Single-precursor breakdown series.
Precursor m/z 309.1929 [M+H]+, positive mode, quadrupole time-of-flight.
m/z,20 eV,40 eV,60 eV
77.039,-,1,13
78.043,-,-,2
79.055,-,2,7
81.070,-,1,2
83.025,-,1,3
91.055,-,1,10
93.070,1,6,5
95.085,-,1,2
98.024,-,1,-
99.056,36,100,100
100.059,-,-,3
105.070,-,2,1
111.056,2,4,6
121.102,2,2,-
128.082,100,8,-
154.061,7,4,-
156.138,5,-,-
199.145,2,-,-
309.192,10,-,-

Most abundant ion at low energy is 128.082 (C5H10N3O+); at high energy it is 99.056 (C4H7N2O+).
Fragments: 128.082 C5H10N3O+, 99.056 C4H7N2O+, 77.039 C6H5+
Formula: C15H24N4O3
Smiles: Cc1noc(CCNC(=O)NC2CC3(COC(C)(C)C3)C2)n1
